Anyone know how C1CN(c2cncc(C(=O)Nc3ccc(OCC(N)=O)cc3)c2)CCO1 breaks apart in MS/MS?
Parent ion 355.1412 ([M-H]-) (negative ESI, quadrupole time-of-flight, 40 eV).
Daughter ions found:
**tall** 134.0249 [C7H4NO2-], 297.1097
**medium** 297.1015 [C15H13N4O3-]
**short** 298.0863
Collision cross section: 217.0
